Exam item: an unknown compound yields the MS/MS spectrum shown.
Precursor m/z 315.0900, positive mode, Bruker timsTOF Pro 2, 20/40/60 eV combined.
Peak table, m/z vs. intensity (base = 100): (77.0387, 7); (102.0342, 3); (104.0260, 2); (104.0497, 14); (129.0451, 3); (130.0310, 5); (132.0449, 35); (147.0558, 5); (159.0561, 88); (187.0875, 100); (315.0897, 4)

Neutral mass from [M+H]+: 315.0900 - 1.0073 = 314.0827 Da.
My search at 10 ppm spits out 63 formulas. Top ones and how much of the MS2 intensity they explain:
C12H12F2N4O4 +0.2 ppm, 100%
C17H15ClN2O2 +1.6 ppm, 100%
C12H16Cl2N6 +4.4 ppm, 100%
C11H10N10S +5.3 ppm, 100%
Peak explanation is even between C17H15ClN2O2 and C12H16Cl2N6. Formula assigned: C17H15ClN2O2 (+1.6 ppm, RDBE 11).
Peak-by-peak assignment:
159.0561 C9H7N2O+, loss of C8H9ClO
147.0558 C8H7N2O+, loss of C9H9ClO
129.0451 C8H5N2+, loss of C9H11ClO2
77.0387 C6H5+, loss of C11H11ClN2O2; phenyl
Compound: 2-[3-(4-chlorophenoxy)propyl]-1,2-dihydrophthalazin-1-one. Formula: C17H15ClN2O2. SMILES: O=c1c2ccccc2cnn1CCCOc1ccc(Cl)cc1.
